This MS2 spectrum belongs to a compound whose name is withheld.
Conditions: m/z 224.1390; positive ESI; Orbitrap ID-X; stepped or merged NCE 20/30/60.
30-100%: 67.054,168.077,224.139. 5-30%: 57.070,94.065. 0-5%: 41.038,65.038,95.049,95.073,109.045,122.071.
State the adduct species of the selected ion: [M+H]+
What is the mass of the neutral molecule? 223.1321
Deduce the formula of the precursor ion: C11H18N3O2+
What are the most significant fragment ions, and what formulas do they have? 168.077 C7H10N3O2+; 67.054 C5H7+; 57.070 C4H9+
What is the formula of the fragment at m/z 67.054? C5H7+
Neutral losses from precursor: C4H8 (butene) to 168.077
Which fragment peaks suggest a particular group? 57.070 = butyl cation
Molecular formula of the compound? C11H17N3O2
Degree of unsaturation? 5
Which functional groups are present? carboxylic acid
Suggested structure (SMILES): CC(C)Cn1nnc2c1CC(C(=O)O)CC2
Compound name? 1-(2-methylpropyl)-4,5,6,7-tetrahydro-1H-1,2,3-benzotriazole-6-carboxylic acid
